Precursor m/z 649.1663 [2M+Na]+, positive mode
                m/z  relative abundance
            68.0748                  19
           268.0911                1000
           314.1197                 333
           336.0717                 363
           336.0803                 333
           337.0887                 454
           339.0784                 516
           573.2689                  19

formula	C15H17ClFNO3
instrument	Bruker timsTOF Pro 2
collision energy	60 eV
ccs	236.1
